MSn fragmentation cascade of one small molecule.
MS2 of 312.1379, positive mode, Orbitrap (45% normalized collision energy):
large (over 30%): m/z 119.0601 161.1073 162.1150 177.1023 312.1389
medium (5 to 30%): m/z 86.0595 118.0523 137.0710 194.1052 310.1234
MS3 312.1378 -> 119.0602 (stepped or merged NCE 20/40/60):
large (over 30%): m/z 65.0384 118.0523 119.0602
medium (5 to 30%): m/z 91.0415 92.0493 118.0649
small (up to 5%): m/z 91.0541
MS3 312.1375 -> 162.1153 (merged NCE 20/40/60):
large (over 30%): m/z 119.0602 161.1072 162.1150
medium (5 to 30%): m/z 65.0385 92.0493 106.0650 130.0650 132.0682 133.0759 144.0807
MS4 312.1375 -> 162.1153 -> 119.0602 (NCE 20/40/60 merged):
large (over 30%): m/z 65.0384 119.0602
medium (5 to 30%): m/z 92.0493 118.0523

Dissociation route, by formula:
C14H22N3O3S+ -(C7H15NO3S)-> C7H7N2+
C14H22N3O3S+ -(C4H8NO3S)-> C10H14N2+ -(C3H7)-> C7H7N2+
- Which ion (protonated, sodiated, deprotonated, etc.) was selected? [M+H]+
- Formula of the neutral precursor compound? C14H21N3O3S
- Enter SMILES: Nc1cc(S(=O)(=O)N2CCOCC2)ccc1N1CCCC1
